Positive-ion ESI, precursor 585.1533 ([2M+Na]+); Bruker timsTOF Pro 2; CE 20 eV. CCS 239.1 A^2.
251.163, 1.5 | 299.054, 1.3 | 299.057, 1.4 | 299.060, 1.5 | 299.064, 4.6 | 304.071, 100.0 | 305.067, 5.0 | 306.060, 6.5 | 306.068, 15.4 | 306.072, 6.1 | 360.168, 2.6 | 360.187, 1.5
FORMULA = C14H16ClNO3
FRAGMENTS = 304.071 C14H16ClNNaO3+
